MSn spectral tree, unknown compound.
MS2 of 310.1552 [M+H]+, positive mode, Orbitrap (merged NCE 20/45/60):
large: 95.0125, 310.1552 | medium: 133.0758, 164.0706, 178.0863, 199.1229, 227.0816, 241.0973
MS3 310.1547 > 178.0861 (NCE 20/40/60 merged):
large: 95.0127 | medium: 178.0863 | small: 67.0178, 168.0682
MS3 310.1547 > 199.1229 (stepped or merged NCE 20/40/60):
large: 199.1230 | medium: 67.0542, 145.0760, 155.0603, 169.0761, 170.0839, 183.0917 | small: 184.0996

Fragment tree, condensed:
C18H20N3O2+ -(C8H8N2)-> C10H12NO2+
C18H20N3O2+ -(C5H5NO2)-> C13H15N2+
formula: C18H19N3O2
smiles: c1ccc2nc(C3CCCCN3C(=O)c3ccco3)n(C)c2c1
